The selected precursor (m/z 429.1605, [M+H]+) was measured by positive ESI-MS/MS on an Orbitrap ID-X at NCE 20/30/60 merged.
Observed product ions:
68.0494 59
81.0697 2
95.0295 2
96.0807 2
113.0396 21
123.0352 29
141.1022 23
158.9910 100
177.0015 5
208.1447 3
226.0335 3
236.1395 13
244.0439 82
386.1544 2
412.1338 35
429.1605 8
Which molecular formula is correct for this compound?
C18H25FN4O5S
Canonical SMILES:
NC(=O)N1CCCC(CNC(=O)C2CC(O)CN2S(=O)(=O)c2ccc(F)cc2)C1
